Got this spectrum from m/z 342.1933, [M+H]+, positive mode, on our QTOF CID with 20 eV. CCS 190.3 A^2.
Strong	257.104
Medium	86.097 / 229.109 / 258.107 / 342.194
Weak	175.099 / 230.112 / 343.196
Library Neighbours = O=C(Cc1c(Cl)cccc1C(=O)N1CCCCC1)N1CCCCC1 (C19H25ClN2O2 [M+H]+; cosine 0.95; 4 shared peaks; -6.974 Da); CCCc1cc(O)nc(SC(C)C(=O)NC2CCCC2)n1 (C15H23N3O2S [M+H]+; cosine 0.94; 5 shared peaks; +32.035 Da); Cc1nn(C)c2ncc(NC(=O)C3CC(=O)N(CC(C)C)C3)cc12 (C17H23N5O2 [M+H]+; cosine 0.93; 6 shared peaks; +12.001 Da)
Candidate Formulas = C12H29Cl2N7 (-0.4 ppm), C18H23N5O2 (+2.5 ppm), C13H24ClN9 (+5.0 ppm), C17H27NO6 (+6.4 ppm), C15H29F2NO3S (+7.0 ppm); 32 CHNOPSFCl formulas within 10 ppm
Formula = C18H23N5O2
Precursor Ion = C18H24N5O2+
Smiles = Cc1ccc(-c2nnc(NC(=O)C3CC(=O)N(CC(C)C)C3)[nH]2)cc1
